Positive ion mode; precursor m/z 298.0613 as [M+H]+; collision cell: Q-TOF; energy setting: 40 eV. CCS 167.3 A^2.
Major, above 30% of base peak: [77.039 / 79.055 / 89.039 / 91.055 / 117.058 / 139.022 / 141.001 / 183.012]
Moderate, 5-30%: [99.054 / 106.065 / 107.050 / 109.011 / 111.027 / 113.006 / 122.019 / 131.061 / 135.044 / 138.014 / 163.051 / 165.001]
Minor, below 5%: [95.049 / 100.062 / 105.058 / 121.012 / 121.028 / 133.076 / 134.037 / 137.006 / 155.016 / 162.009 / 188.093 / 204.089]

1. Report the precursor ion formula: C10H12N5O4S+
2. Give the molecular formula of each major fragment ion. 183.012 C8H7O3S+, 141.001 C6H5O2S+, 139.022 C7H7OS+, 135.044 C8H7O2+, 91.055 C7H7+, 89.039 C7H5+, 79.055 C6H7+, 77.039 C6H5+
3. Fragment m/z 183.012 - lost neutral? C2H5N5O
4. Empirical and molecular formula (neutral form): C10H11N5O4S
5. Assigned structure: Cn1nnc(NS(=O)(=O)c2ccc(CC(=O)O)cc2)n1
6. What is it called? 2-{4-[(2-methyl-2H-1,2,3,4-tetrazol-5-yl)sulfamoyl]phenyl}acetic acid
